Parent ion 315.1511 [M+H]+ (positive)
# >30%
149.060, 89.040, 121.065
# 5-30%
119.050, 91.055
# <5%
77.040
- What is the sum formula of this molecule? C18H19FN2O2
- Assign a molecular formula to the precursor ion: C18H20FN2O2+
- Molecular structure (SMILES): COCc1cccc(C(=O)N2CCN(C)c3cc(F)ccc32)c1
- Instrument: Bruker timsTOF Pro 2
- CE: 40 eV
- Collision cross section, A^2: 171.3
